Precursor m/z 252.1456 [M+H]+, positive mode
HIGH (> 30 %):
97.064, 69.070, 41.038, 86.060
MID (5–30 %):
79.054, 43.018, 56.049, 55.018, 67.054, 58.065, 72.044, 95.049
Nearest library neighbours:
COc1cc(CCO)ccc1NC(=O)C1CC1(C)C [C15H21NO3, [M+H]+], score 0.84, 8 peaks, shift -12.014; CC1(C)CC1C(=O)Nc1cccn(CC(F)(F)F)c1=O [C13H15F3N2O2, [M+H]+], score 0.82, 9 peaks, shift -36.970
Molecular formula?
C11H17N5O2
Which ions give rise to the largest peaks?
97.064 C6H9O+, 86.060 C4H8NO+, 79.054 C6H7+, 69.070 C5H9+, 41.038 C3H5+
Connectivity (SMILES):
CC1(C)CC1C(=O)N1CCOC(c2nn[nH]n2)C1
Instrument:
Orbitrap ID-X
Collision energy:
NCE 60%
